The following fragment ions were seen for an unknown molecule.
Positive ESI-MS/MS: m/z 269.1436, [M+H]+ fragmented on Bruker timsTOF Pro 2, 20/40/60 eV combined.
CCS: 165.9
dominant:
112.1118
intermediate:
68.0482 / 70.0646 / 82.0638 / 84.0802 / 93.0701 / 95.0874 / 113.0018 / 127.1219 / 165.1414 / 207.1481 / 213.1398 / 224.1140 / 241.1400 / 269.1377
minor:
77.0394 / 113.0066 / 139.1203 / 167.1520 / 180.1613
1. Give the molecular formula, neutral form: C12H20N4OS
2. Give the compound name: 1-[1-(4-ethyl-1,2,3-thiadiazole-5-carbonyl)piperidin-2-yl]ethan-1-amine
3. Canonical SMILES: CCc1nnsc1C(=O)N1CCCCC1C(C)N
